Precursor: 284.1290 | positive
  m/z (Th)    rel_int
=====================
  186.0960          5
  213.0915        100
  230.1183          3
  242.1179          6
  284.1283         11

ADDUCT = [M+H-H2O]+
FORMULA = C17H19NO4
FRAGMENTS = 242.1179 C15H16NO2+, 213.0915 C14H13O2+
NAME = 3-({5-[3-(propan-2-yl)phenyl]furan-2-yl}formamido)propanoic acid
SMILES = O=C(O)CCNC(=O)c1ccc(-c2cccc(C(C)C)c2)o1
INSTRUMENT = Bruker timsTOF Pro 2
COLLISION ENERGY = 20 eV
CCS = 173.9
